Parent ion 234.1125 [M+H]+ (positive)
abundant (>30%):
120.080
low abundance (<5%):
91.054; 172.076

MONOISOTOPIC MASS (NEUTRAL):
233.1052
Based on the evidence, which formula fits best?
C13H15NO3
In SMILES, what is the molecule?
c1cccc(C)c1N1CC(C(=O)O)CCC1=O
Instrument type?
Orbitrap ID-X
Energy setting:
NCE 45%
